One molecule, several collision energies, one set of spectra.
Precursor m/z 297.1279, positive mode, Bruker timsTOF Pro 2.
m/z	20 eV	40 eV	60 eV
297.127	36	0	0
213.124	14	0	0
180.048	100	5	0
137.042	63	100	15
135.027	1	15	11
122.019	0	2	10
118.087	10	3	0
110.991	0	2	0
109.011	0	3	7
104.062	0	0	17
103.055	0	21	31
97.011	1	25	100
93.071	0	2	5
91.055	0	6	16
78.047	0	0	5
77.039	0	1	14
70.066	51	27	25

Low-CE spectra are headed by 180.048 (C9H10NOS+); high-CE spectra are headed by 97.011 (C5H5S+).
adduct: [M+H]+
fragments: 213.124 C10H17N2O3+, 180.048 C9H10NOS+, 137.042 C8H9S+, 135.027 C8H7S+, 97.011 C5H5S+, 70.066 C4H8N+
formula: C14H20N2O3S
smiles: COC1COCC1NC(=O)N1CCCC1c1cccs1
name: rac-N-[(3R,4R)-4-methoxyoxolan-3-yl]-2-(thiophen-2-yl)pyrrolidine-1-carboxamide
